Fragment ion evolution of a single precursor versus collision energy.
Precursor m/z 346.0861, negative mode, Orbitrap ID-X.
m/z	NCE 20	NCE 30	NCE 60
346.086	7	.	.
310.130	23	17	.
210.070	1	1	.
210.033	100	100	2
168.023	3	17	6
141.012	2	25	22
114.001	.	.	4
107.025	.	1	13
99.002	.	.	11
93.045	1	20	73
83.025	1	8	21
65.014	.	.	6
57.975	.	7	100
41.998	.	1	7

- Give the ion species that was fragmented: [M-H]-
- From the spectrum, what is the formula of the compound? C16H17N3O4S
- Candidate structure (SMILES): COc1ccc2c(c1)OCCN(C(=O)c1csc(NC(C)=O)n1)C2
